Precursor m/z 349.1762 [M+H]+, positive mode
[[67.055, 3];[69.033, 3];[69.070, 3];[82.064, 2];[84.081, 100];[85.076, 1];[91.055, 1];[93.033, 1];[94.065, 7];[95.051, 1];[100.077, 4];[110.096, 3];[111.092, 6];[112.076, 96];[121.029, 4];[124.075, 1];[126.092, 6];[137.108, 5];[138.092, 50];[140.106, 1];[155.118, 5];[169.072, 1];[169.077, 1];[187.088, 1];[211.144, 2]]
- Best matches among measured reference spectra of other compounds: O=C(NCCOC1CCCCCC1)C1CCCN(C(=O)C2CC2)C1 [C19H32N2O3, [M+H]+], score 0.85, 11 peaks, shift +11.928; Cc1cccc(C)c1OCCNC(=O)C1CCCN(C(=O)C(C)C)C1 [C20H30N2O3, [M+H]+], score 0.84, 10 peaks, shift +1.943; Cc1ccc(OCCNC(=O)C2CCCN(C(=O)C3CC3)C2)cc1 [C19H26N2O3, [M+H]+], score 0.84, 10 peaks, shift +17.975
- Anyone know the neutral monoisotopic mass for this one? 348.1685
- Provide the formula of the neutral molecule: C18H24N2O5
- Which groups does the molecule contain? carboxylic acid, amide, benzene ring, piperidine
- What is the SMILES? CCC(=O)N1CCCC(C(=O)NCCOc2ccc(C(=O)O)cc2)C1
- Library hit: 4-{2-[(1-propanoylpiperidin-3-yl)formamido]ethoxy}benzoic acid
- Instrument: Bruker timsTOF Pro 2
- CE: 60 eV
- Collision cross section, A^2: 177.6
